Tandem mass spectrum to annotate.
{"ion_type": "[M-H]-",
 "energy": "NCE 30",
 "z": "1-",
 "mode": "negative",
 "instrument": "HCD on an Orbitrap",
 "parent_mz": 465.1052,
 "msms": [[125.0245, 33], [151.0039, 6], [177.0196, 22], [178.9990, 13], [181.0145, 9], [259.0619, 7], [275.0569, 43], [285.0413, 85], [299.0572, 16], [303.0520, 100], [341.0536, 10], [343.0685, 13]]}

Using [M-H]-, the arithmetic 465.1052 + 1.0073 gives 466.1125 Da for M.
Mass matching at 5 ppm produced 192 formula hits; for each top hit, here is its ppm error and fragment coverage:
C22H18N4O8 0.0 ppm, 100%
C20H20F2N4O5S +0.5 ppm, 100%
C14H20ClFN8O7 -0.6 ppm, 100%
C21H24FN2O5PS -0.6 ppm, 100%
C21H22O12 +2.9 ppm, 100%
Coverage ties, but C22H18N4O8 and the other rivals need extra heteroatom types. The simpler C21H22O12 is right (+2.9 ppm; RDBE 11).
Peak-by-peak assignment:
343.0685 C14H15O10-, loss of C7H6O2
341.0536 C14H13O10-, loss of C7H8O2
303.0520 C15H11O7-, loss of an anhydrohexose (C6H10O5)
299.0572 C16H11O6-, loss of C5H10O6
285.0413 C15H9O6-, loss of a hexose (C6H12O6)
275.0569 C14H11O6-, loss of C7H10O6
178.9990 C8H3O5-, loss of C13H18O7
177.0196 C9H5O4-, loss of C12H16O8
125.0245 C6H5O3-, loss of C15H16O9
Structural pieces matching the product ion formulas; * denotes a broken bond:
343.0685 *Oc1cc(OC2OC(CO)C(O)C(O)C2O)cc(O)c1C(=O)C(*)O
341.0536 *Oc1cc(OC2OC(CO)C(O)C(O)C2O)cc(O)c1C(=O)C(*)O
303.0520 *Oc1cc(O)c2c(c1)OC(c1ccc(O)c(O)c1)C(O)C2=O
285.0413 *c1cc(O)c2c(c1)OC(c1ccc(O)c(O)c1)C(O)C2=O
Conclusion: Taxifolin 7-glucoside, C21H22O12, O=C1c2c(O)cc(OC3OC(CO)C(O)C(O)C3O)cc2OC(c2ccc(O)c(O)c2)C1O.
NP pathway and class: Shikimates and Phenylpropanoids > Flavonoids
